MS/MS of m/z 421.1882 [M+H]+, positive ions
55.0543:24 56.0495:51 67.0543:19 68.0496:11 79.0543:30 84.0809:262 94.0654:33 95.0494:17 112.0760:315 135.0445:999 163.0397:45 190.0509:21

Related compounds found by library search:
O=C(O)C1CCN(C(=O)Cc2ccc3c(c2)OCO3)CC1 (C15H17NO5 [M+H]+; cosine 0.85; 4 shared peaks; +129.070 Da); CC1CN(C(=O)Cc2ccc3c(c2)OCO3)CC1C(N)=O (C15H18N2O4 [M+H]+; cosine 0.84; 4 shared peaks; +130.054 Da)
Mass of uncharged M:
420.1798
Assigned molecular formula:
C23H24N4O4
What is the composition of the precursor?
C23H25N4O4+
Diagnostic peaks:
135.0445 = methylenedioxybenzyl or methoxybenzoyl, 84.0809 = tetrahydropyridinium (piperidine type)
Q: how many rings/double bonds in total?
14
Report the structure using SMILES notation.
Cc1ccccc1-c1noc(N2CCC(C(=O)NCc3ccc4c(c3)OCO4)CC2)n1
Which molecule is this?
N-[(2H-1,3-BENZODIOXOL-5-YL)METHYL]-1-[3-(2-METHYLPHENYL)-1,2,4-OXADIAZOL-5-YL]PIPERIDINE-4-CARBOXAMIDE
Which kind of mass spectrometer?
Orbitrap ID-X
Collision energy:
NCE 60
